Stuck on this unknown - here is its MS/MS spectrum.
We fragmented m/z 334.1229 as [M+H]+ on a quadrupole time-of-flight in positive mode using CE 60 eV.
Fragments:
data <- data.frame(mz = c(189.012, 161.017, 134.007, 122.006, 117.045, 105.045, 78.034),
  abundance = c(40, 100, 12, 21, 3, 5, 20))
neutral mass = 333.1147
fragments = 189.012 C9H5N2OS+, 161.017 C8H5N2S+, 78.034 C5H4N+
formula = C16H19N3O3S
rdbe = 9
smiles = CCC(C)C(NC(=O)c1csc(-c2ccccn2)n1)C(=O)OC
name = methyl (2S,3S)-3-methyl-2-{[2-(pyridin-2-yl)-1,3-thiazol-4-yl]formamido}pentanoate
